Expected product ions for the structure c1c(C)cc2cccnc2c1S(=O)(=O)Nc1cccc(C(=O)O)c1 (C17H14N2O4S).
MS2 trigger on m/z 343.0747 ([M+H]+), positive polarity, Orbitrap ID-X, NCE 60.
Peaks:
strong (>30%): 142.0651 [C10H8N+]
medium (5-30%): 160.0757 143.0729 [C10H9N+] 141.0572 137.0471 [C7H7NO2+] 120.0442 [C7H6NO+] 115.0540 110.0598 [C6H8NO+] 92.0492 [C6H6N+]
weak (<5%): 134.0599
